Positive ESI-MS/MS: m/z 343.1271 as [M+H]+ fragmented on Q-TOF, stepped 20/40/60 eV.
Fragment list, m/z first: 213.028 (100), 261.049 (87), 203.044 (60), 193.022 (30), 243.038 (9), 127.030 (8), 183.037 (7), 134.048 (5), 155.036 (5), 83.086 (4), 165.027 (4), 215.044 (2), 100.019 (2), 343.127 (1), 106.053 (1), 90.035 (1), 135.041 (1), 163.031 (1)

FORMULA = C16H17F3N2O3
SMILES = O(CC(=O)Nc1cccc2oc(C(F)(F)F)nc12)C1CCCCC1
NAME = 2-(cyclohexyloxy)-N-[2-(trifluoromethyl)-1,3-benzoxazol-4-yl]acetamide
